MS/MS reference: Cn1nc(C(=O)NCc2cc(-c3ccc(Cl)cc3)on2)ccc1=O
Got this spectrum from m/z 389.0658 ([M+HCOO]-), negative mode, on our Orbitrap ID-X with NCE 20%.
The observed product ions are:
strong (>30%): 178.005
medium (5-30%): 44.998 343.058
